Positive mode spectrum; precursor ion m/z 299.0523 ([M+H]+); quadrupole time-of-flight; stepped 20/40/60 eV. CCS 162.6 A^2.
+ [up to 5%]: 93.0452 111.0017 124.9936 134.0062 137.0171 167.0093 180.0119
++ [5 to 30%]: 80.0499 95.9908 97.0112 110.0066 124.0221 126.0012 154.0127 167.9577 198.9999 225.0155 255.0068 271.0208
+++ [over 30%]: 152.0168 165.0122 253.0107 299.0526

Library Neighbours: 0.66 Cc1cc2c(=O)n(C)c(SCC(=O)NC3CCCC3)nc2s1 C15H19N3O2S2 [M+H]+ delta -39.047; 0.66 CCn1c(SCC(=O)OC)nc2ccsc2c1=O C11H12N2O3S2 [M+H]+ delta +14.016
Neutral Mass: 298.0446
Formula: C12H14N2O3S2
Fragments: 253.0107 C10H9N2O2S2+, 167.9577 C6H2NOS2+, 165.0122 C7H5N2OS+
Groups: ester, thioether, thiophene, pyrimidine
Smiles: CCOC(=O)C(C)Sc1nc2ccsc2c(=O)n1C
